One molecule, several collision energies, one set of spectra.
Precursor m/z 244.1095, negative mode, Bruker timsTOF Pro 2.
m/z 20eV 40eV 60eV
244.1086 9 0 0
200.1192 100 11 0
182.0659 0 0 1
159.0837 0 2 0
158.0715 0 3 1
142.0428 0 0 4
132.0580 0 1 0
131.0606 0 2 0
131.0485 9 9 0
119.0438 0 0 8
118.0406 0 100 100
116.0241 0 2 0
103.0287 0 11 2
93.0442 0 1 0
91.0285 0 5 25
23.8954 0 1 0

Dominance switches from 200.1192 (C12H14N3-) to 118.0406 (C6H4N3-) across the collision energy range.
{"adduct": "[M-H]-", "fragments": "200.1192 C12H14N3-, 118.0406 C6H4N3-, 103.0287 C6H3N2-, 91.0285 C5H3N2-", "formula": "C13H15N3O2", "name": "1-(4-cyanopyridin-3-yl)-5-methylpiperidine-3-carboxylic acid", "smiles": "CC1CC(C(=O)O)CN(c2cnccc2C#N)C1"}
